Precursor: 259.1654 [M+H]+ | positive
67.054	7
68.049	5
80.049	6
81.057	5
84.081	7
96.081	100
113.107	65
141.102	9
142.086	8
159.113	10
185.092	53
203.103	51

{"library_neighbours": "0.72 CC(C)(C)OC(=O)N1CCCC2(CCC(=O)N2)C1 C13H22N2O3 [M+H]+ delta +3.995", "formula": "C12H22N2O4", "fragments": "185.092 C8H13N2O3+, 113.107 C6H13N2+, 96.081 C6H10N+", "diagnostic_ions": "84.081 = tetrahydropyridinium (piperidine type)", "smiles": "C1CN(C(=O)OC(C)(C)C)CCC1C(N)C(=O)O", "instrument": "Orbitrap ID-X, MSn scans merged into one pseudo-MS2", "collision_energy": "stepped or merged NCE 20/30/40/60"}
